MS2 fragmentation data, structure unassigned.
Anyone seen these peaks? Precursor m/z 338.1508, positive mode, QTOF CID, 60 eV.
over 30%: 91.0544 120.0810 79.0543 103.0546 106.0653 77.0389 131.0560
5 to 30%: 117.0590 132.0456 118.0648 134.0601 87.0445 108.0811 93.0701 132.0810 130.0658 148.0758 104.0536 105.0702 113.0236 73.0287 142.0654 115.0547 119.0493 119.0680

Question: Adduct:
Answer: [M+H]+
Question: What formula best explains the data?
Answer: C19H19N3O3
Question: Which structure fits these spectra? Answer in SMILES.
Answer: O=C(Nc1cccc(Cn2cnc3ccccc32)c1)C1COCCO1
Question: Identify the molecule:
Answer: N-{3-[(1H-1,3-benzodiazol-1-yl)methyl]phenyl}-1,4-dioxane-2-carboxamide
